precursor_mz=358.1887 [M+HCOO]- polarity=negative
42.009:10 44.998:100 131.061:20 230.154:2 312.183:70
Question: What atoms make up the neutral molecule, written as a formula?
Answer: C17H23N5O
Question: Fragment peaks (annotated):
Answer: 312.183 C17H22N5O-
Question: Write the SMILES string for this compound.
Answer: Cc1ccc(-n2nnnc2CNC(=O)CCC2CCCC2)cc1
Question: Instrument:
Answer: Orbitrap ID-X
Question: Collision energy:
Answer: merged NCE 15/20/60
